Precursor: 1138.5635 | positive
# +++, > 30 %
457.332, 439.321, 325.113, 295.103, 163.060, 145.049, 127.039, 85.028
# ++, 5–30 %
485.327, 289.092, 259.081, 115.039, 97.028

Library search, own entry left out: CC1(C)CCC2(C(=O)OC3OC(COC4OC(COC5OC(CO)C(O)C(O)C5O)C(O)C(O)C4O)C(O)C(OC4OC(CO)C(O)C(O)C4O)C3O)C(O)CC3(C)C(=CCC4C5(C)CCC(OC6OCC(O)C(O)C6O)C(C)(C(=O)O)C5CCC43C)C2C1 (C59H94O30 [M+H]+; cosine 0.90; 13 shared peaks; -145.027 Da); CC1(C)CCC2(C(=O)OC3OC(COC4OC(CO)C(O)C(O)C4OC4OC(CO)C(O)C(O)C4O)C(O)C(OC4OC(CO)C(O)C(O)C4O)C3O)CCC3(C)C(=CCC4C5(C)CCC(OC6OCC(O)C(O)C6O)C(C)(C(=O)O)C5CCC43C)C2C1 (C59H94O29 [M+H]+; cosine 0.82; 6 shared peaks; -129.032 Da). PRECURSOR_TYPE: [M+NH4]+. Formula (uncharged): C53H84O25. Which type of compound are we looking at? Prenol lipids / Terpene glycosides. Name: Saponarioside G. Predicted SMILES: CC1(C)CCC2(C(=O)OC3OC(COC4OC(CO)C(O)C(O)C4O)C(O)C(OC4OC(CO)C(O)C(O)C4O)C3O)C(O)CC3(C)C(=CCC4C5(C)CCC(OC6OCC(O)C(O)C6O)C(C)(C(=O)O)C5CCC43C)C2C1. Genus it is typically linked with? Saponaria. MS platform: Orbitrap ID-X. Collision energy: NCE 20%.
